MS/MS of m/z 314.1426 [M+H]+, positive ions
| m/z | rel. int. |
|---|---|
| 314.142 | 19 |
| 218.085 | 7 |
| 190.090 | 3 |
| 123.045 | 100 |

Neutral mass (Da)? 313.1348. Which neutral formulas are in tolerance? C8H23N7O2S2 (-0.5 ppm), C15H23NO4S (+1.7 ppm), C10H18F3N5O3 (-2.7 ppm), C8H18ClF2N9 (+3.7 ppm); 33 CHNOPSFCl formulas within 10 ppm. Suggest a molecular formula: C15H23NO4S. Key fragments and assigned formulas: 218.085 C9H16NO3S+, 190.090 C8H16NO2S+, 123.045 C7H7O2+. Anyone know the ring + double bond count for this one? 5. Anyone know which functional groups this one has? amide, sulfone, furan. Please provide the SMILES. c1c(C)oc(C(=O)N(C)C2CCCCC2S(C)(=O)=O)c1C. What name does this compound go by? N-(2-methanesulfonylcyclohexyl)-N,3,5-trimethylfuran-2-carboxamide. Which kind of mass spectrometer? Bruker timsTOF Pro 2. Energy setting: 20 eV. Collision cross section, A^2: 168.2.
